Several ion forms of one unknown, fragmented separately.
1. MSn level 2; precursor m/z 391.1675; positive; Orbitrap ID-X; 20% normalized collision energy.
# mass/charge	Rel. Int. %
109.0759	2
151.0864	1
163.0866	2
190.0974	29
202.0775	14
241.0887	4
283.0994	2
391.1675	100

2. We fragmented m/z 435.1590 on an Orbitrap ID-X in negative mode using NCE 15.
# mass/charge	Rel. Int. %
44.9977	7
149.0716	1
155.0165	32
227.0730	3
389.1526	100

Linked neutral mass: 390.1602 from 391.1675 as [M+H]+; 390.1608 from 435.1590 as [M+HCOO]-
formula: C21H19FN6O
fragments: from the [M+HCOO]- precursor, 389.1526 C21H18FN6O-, 227.0730 C12H8FN4-
smiles: O=C(CCNc1c(-c2ccc(F)cc2)nc2cnccn12)NCc1ccccn1
name: 3-{[2-(4-FLUOROPHENYL)IMIDAZO[1,2-A]PYRAZIN-3-YL]AMINO}-N-[(PYRIDIN-2-YL)METHYL]PROPANAMIDE
